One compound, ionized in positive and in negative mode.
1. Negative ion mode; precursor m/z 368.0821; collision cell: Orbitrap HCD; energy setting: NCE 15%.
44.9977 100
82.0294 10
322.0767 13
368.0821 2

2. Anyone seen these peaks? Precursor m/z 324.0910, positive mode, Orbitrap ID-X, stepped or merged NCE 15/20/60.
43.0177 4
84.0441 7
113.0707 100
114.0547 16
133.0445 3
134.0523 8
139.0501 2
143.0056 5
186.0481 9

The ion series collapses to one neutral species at 323.0839 from 368.0821 as [M+HCOO]-; 323.0837 from 324.0910 as [M+H]+.
- Predicted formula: C15H15ClFN3O2
- For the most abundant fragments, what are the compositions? from the [M+HCOO]- precursor, 322.0767 C15H14ClFN3O2-; 82.0294 C4H4NO-
- Identify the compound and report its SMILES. c1c(C2CC2NC(=O)NCc2cc(C)on2)ccc(Cl)c1F
